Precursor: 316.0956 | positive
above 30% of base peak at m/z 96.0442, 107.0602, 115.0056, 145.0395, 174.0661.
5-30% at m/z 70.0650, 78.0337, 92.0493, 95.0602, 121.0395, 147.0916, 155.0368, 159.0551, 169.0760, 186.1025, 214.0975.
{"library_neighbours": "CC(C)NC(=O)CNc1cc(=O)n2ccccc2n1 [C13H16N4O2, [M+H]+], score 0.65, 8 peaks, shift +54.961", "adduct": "[M+H]+", "candidate_formulas": "C11H19ClFNO6 (-0.5 ppm), C15H14ClN5O (-1.2 ppm), C8H13F4N7S (-1.9 ppm), C13H18FN3OS2 (+2.5 ppm), C16H9N7O (+4.7 ppm); 28 CHNOPSFCl formulas within 5 ppm", "formula": "C15H14ClN5O", "fragments": "186.1025 C11H12N3+; 174.0661 C9H8N3O+; 155.0368 C7H8ClN2+; 145.0395 C8H5N2O+; 115.0056 C4H4ClN2+; 107.0602 C6H7N2+; 78.0337 C5H4N+; 70.0650 C4H8N+", "smiles": "O=c1cc(N2CC(Cn3cc(Cl)cn3)C2)nc2ccccn12", "name": "2-{3-[(4-chloro-1H-pyrazol-1-yl)methyl]azetidin-1-yl}-4H-pyrido[1,2-a]pyrimidin-4-one", "instrument": "Orbitrap ID-X", "collision_energy": "60% (normalized)"}
